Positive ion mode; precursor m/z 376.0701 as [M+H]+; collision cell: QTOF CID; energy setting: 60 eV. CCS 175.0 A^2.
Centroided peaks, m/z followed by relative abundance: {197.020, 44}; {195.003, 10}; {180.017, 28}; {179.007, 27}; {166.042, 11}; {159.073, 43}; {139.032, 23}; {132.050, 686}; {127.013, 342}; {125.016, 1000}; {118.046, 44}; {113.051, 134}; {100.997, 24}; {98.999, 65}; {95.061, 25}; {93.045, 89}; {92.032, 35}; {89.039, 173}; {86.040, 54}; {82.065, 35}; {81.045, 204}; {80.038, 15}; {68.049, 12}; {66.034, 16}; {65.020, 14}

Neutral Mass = 375.0620
Precursor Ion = C15H17ClF2N3O2S+
Formula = C15H16ClF2N3O2S
Groups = sulfonamide; benzene ring; pyrazole; aryl chloride
Smiles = O=S(=O)(c1cnn(CC(F)F)c1)N(Cc1ccc(Cl)cc1)C1CC1
